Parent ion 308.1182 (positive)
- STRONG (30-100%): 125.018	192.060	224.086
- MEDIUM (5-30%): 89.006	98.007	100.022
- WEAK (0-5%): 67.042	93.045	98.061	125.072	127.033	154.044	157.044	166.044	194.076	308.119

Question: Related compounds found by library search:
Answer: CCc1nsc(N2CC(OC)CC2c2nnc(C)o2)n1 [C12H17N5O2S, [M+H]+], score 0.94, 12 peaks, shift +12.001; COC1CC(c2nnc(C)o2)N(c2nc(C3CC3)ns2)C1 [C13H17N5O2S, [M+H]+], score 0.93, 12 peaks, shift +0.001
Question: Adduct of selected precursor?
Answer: [M+H]+
Question: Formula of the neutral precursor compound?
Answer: C13H17N5O2S
Question: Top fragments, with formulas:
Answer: 224.086 C10H14N3OS+, 192.060 C9H10N3S+, 127.033 C5H7N2S+, 125.018 C5H5N2S+, 98.061 C5H8NO+
Question: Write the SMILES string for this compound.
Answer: COC1CC(c2nc(C)no2)N(c2nc(C3CC3)ns2)C1
Question: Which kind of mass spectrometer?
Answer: Bruker timsTOF Pro 2
Question: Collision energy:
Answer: 40 eV
Question: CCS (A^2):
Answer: 168.9
